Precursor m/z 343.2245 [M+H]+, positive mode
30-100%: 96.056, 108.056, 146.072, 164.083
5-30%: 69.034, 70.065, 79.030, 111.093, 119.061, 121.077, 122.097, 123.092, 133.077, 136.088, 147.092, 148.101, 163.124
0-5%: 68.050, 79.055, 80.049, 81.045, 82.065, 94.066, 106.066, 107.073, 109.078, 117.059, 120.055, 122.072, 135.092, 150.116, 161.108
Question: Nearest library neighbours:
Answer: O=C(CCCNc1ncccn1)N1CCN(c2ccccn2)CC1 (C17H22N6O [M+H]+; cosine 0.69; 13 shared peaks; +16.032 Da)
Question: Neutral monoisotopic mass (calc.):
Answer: 342.2168
Question: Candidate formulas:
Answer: C18H26N6O (+1.2 ppm), C14H31FN2O6 (+1.8 ppm), C12H28F2N6O3 (-5.5 ppm), C17H33F3OS (-9.3 ppm); 27 CHNOPSFCl formulas within 10 ppm
Question: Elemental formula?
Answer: C18H26N6O
Question: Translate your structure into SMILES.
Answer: Cc1nn(C)c(C)c1C1CCCN1C(=O)CCCNc1ncccn1
Question: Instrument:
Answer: Bruker timsTOF Pro 2
Question: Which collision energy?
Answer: 60 eV
Question: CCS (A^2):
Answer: 184.2
